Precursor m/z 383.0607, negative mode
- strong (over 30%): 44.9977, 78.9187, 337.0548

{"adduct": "[M+HCOO]-", "neutral_mass": "338.0630", "formula": "C15H19BrN2O2", "fragments": "337.0548 C15H18BrN2O2-, 78.9187 Br-", "smiles": "O=C(NC1CN(C2CCOCC2)C1)c1cccc(Br)c1", "instrument": "Orbitrap ID-X", "collision_energy": "merged NCE 15/20/60"}
